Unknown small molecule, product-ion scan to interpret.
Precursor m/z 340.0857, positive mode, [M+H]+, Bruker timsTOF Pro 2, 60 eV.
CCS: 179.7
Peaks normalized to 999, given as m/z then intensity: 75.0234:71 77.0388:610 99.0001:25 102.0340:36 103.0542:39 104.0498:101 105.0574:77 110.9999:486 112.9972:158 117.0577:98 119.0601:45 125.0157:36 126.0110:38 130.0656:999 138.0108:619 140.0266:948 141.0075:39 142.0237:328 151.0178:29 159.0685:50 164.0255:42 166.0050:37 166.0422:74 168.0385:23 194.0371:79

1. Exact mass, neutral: 339.0775
2. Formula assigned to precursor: C18H15ClN3O2+
3. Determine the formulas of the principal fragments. 140.0266 C7H7ClN+; 138.0108 C7H5ClN+; 130.0656 C9H8N+
4. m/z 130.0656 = C9H8N+
5. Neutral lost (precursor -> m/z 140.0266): C11H8N2O2
6. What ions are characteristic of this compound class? 77.0388 = phenyl
7. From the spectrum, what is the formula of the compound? C18H14ClN3O2
8. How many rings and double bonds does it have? 13
9. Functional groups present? lactam, benzene ring, aryl chloride
10. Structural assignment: O=C1CC(c2nc(-c3ccccc3)no2)CN1c1ccccc1Cl
